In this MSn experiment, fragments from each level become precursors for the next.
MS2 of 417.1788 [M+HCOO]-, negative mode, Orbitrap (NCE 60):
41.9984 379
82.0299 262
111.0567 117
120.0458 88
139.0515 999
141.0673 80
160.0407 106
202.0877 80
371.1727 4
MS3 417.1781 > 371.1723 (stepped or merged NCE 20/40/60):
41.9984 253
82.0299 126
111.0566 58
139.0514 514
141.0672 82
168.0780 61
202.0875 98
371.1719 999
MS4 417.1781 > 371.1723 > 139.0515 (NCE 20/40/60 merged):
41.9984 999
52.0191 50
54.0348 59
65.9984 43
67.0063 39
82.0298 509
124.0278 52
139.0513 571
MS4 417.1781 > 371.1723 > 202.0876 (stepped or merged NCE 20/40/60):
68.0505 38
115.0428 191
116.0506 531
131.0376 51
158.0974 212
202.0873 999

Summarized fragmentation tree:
C20H25N4O6- -(CH2O2)-> C19H23N4O4- -(C13H16N2O2)-> C6H7N2O2-
C20H25N4O6- -(CH2O2)-> C19H23N4O4- -(C7H11N3O2)-> C12H12NO2-
Formula: C19H24N4O4
Smiles: c1ccccc1C(=O)NC(C(=O)NCc1cc(=O)n(C)c(=O)n1C)C(C)C
